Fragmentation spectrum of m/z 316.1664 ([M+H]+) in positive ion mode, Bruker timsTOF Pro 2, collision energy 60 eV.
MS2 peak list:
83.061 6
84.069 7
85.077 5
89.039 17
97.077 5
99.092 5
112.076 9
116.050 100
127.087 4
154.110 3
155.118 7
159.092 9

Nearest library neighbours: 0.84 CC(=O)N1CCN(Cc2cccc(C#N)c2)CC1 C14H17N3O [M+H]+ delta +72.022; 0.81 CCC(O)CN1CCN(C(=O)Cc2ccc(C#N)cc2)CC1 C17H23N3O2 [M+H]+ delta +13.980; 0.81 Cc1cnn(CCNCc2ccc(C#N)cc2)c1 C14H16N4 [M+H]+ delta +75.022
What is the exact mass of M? 315.1583
Neutral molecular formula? C17H21N3O3
Precursor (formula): C17H22N3O3+
Fragment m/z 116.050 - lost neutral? C9H16N2O3
Compound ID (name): 3-{4-[(3-cyanophenyl)methyl]piperazin-1-yl}oxolane-3-carboxylic acid
Connectivity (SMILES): N#Cc1cccc(CN2CCN(C3(C(=O)O)CCOC3)CC2)c1
